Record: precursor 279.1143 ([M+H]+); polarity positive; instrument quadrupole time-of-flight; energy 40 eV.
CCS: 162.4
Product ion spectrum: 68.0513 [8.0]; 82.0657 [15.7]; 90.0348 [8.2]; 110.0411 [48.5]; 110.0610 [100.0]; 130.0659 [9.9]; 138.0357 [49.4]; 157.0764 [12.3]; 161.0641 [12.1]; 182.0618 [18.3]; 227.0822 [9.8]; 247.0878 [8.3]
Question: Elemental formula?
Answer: C14H15FN2O3
Question: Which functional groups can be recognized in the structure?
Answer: ester; methoxy; aniline nitrogen; benzene ring; aryl fluoride
Question: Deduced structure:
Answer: COC(=O)c1ccc(F)c(NCc2c(C)noc2C)c1
